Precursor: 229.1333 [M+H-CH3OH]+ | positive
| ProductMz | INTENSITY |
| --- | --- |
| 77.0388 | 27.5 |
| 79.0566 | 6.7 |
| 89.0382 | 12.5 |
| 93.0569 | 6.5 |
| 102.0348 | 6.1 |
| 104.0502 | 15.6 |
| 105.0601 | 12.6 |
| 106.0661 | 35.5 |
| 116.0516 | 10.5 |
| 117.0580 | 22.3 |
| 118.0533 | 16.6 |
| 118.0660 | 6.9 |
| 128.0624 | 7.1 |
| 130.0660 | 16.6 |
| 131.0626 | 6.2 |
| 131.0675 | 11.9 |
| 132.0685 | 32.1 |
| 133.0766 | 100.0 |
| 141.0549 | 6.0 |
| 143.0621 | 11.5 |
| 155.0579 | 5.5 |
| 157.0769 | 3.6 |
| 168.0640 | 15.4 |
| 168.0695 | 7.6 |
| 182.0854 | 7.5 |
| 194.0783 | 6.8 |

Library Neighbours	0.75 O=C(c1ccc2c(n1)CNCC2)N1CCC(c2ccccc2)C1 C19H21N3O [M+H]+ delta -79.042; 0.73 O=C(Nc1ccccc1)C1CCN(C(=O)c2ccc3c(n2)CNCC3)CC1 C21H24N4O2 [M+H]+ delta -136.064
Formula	C15H20N2O2
Fragments	133.0766 C8H9N2+; 132.0685 C8H8N2+; 106.0661 C7H8N+
Diagnostic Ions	77.0388 = phenyl
Rdbe	7
Groups	amide; methoxy; aniline nitrogen; benzene ring
Smiles	COC1(CC(=O)Nc2ccc3c(c2)CCN3)CCC1
Instrument	Bruker timsTOF Pro 2
Collision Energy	60 eV
Ccs	155.0
